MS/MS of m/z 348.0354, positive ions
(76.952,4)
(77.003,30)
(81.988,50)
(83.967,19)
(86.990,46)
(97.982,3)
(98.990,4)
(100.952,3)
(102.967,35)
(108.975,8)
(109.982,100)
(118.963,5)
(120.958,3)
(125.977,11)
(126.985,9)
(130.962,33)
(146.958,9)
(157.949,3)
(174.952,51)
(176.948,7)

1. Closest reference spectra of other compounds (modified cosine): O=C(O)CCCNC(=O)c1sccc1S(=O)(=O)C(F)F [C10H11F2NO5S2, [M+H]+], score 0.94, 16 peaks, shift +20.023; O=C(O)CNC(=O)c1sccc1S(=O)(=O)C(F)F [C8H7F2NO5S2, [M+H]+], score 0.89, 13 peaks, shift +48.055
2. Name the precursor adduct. [M+H]+
3. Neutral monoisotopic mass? 347.0273
4. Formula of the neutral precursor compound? C11H13F4NO3S2
5. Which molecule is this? N-(2,2-difluoroethyl)-3-difluoromethanesulfonyl-N-propylthiophene-2-carboxamide
6. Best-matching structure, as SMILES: CCCN(CC(F)F)C(=O)c1sccc1S(=O)(=O)C(F)F
7. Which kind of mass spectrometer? Bruker timsTOF Pro 2
8. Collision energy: 60 eV
9. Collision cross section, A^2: 161.5
